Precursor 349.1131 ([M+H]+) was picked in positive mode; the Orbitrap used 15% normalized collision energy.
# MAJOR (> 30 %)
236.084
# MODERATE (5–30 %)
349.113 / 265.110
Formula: C18H21ClN2OS
Give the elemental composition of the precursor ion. C18H22ClN2OS+
Functional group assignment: urea; benzene ring; thiophene; aryl chloride
Enter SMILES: O=C(NCc1cccs1)N1CCCCC(c2ccc(Cl)cc2)C1
